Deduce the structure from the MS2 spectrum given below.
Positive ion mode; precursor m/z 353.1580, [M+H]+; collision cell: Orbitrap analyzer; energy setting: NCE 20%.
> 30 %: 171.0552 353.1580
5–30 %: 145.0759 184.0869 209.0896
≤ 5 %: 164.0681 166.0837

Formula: C17H19F3N4O
Groups: amide; tertiary amine; benzene ring; pyrrolidine; imidazole; trifluoromethyl
Smiles: O=C(NCC1CCN(CC(F)(F)F)C1)c1cncn1-c1ccccc1
